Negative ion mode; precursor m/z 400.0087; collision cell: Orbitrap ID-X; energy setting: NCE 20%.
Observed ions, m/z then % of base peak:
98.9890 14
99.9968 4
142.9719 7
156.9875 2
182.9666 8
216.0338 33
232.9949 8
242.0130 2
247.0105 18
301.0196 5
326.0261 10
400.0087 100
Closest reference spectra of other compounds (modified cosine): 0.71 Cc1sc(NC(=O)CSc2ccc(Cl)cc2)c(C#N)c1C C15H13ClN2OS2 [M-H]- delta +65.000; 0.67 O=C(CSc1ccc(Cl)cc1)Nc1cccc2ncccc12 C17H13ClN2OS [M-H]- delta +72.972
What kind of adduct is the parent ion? [M-H]-
What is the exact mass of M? 401.0172
Formula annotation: C17H12ClN5OS2
Annotated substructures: amide; thioether; benzene ring; aryl chloride
SMILES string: O=C(CSc1ccc(Cl)cc1)Nc1ccc(-c2nn3cnnc3s2)cc1
